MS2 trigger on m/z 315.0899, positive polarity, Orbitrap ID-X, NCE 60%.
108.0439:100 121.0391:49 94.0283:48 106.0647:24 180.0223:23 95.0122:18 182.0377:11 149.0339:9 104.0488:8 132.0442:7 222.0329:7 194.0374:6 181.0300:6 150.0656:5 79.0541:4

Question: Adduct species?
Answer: [M+H]+
Question: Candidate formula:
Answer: C15H14N4O2S
Question: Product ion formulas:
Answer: 222.0329 C9H8N3O2S+; 194.0374 C8H8N3OS+; 182.0377 C7H8N3OS+; 181.0300 C7H7N3OS+; 180.0223 C7H6N3OS+; 132.0442 C8H6NO+; 106.0647 C7H8N+; 104.0488 C7H6N+
Question: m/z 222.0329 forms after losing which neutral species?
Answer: C6H7N
Question: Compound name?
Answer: 2-{[5-(furan-2-yl)-4-methyl-4H-1,2,4-triazol-3-yl]sulfanyl}-N-phenylacetamide
Question: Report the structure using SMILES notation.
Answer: o1cccc1-c1nnc(SCC(=O)Nc2ccccc2)n1C
